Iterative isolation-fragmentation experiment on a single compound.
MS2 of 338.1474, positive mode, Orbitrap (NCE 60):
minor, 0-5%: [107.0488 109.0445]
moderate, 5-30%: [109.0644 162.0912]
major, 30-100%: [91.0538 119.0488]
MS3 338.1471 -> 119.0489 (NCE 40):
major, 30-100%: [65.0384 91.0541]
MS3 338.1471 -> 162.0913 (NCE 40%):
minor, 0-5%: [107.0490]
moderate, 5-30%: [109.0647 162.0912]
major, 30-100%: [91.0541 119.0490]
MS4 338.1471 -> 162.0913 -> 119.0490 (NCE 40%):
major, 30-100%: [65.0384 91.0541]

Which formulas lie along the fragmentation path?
C17H19F3N3O+ -(C9H12F3N3)-> C8H7O+
C17H19F3N3O+ -(C7H7F3N2)-> C10H12NO+ -(C2H5N)-> C8H7O+
{"adduct": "[M+H]+", "formula": "C17H18F3N3O", "smiles": "C1CC1c1cc(C(F)(F)F)nn1CCNC(=O)c1ccccc1C"}
